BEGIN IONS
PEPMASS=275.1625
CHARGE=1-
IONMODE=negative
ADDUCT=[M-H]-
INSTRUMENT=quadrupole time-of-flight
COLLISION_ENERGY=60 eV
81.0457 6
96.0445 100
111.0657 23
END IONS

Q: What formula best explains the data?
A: C13H20N6O
Q: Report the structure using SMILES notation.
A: Cc1nc(NC(=O)c2cnn(CC(C)C)c2C)n(C)n1
